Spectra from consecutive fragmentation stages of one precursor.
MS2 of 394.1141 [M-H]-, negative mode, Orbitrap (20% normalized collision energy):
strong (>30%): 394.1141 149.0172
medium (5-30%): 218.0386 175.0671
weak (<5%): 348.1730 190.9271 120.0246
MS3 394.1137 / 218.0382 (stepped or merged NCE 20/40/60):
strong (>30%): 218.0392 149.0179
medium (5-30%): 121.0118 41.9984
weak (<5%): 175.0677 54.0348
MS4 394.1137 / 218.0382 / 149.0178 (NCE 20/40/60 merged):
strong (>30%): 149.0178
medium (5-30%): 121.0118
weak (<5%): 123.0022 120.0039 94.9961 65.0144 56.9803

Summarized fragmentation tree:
C20H17FN5OS-, minus C10H9FN2 gives C10H8N3OS-, minus C3H3NO gives C7H5N2S-
Deduce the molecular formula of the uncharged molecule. C20H18FN5OS. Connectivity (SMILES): c1cn(CCNC(=O)c2cc(-c3ccc(F)cc3)nn2C)nc1-c1ccsc1.
